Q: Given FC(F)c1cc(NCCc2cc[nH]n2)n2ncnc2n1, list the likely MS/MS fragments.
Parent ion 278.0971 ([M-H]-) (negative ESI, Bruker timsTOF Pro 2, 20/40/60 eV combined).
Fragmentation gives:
278.0973 <1.000> | 184.0443 <0.446> | 196.0445 <0.205> | 144.0317 <0.082> | 197.0519 <0.071> | 90.0101 <0.057> | 177.0459 <0.056> | 169.0332 <0.053>
Ion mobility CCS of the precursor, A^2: 158.5
